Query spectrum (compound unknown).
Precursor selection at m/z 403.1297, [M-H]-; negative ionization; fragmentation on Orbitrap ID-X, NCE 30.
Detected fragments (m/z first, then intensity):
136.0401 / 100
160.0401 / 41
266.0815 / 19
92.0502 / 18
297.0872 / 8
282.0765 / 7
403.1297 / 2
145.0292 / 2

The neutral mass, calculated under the [M-H]- assumption, is 403.1297 + 1.0073 = 404.1370 Da.
83 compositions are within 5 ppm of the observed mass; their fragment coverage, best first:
C13H18F2N8O5 +0.4 ppm, 100%
C23H20N2O5 -0.6 ppm, 100%
C15H24N4O7S +1.0 ppm, 100%
C18H21ClN6O3 +1.5 ppm, 100%
C17H21N6O4P +1.9 ppm, 100%
Parsimony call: C23H20N2O5 (-0.6 ppm, RDBE 15) beats C13H18F2N8O5, which covers the fragments equally but needs more heteroatom kinds.
Top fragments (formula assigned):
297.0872 C16H13N2O4-, loss of C7H6O
282.0765 C16H12NO4-, loss of C7H7NO
266.0815 C16H12NO3-, loss of C7H7NO2
160.0401 C9H6NO2-, loss of C14H13NO3
136.0401 C7H6NO2-, loss of C16H13NO3
92.0502 C6H6N-, loss of C17H13NO5
Assign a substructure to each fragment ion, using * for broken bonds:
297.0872 *C(NC(=O)c1ccccc1)C(=O)Nc1ccc(C(=O)O)cc1
282.0765 *C(Cc1ccc(O)cc1)C(=O)Nc1ccc(C(=O)O)cc1
266.0815 *C(=O)C(Cc1ccc(O)cc1)NC(=O)c1ccccc1
160.0401 *C(=O)C(*)NC(=O)c1ccccc1
The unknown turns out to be bentiromide; its formula is C23H20N2O5 and its SMILES is O=C(O)c1ccc(NC(=O)C(Cc2ccc(O)cc2)NC(=O)c2ccccc2)cc1.
